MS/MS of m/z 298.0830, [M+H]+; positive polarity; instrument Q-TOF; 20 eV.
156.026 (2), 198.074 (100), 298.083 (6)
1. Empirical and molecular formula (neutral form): C13H13F2N3OS
2. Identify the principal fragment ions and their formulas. 198.074 C10H10F2NO+
3. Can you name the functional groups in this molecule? amide, aniline nitrogen, benzene ring, thiazole, aryl fluoride
4. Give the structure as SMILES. CCCNc1c(F)cc(C(=O)Nc2nccs2)cc1F
